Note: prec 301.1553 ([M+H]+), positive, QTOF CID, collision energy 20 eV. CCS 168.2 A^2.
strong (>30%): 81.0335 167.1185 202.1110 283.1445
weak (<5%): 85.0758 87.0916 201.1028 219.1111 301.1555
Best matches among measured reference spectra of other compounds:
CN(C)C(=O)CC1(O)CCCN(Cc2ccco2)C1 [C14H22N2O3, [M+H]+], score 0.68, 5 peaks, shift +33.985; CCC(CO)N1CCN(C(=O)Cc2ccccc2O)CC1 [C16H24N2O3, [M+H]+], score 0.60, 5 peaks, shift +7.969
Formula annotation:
C17H20N2O3
Composition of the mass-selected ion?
C17H21N2O3+
For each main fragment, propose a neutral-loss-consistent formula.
283.1445 C17H19N2O2+; 202.1110 C12H14N2O+; 167.1185 C9H15N2O+; 81.0335 C5H5O+
Deduced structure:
O=C(Cc1ccccc1O)N1CCN(Cc2ccco2)CC1
What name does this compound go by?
1-{4-[(furan-2-yl)methyl]piperazin-1-yl}-2-(2-hydroxyphenyl)ethan-1-one
